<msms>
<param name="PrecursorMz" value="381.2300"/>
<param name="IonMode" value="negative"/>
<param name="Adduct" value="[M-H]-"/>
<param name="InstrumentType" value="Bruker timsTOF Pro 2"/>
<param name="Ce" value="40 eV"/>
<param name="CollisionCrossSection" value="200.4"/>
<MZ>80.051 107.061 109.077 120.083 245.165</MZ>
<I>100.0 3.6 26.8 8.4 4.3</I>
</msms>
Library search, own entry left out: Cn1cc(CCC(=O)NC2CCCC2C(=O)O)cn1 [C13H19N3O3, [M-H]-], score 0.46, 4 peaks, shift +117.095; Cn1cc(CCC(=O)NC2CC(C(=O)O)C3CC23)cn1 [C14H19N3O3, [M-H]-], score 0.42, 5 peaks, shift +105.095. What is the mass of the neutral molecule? 382.2369. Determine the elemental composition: C22H30N4O2. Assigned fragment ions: 245.165 C15H21N2O-, 120.083 C8H10N-, 109.077 C6H9N2-, 107.061 C6H7N2-, 80.051 C5H6N-. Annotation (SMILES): Cc1ccc(NC(=O)C2(CNC(=O)C3(C#N)CCCNC3)CCCC2)cc1C. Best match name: 3-cyano-N-({1-[(3,4-dimethylphenyl)carbamoyl]cyclopentyl}methyl)piperidine-3-carboxamide.
